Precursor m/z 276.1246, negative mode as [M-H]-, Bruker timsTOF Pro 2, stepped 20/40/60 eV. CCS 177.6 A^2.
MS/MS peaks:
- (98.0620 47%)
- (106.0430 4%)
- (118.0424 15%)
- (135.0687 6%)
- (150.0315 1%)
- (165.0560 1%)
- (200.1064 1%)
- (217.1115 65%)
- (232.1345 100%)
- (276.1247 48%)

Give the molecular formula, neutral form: C15H19NO4
Write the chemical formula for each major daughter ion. 232.1345 C14H18NO2-, 217.1115 C13H15NO2-, 135.0687 C8H9NO-, 118.0424 C8H6O-, 106.0430 C7H6O-, 98.0620 C5H8NO-
Write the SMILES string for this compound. COc1cc(C(=O)O)ccc1CCNC(=O)C1CCC1
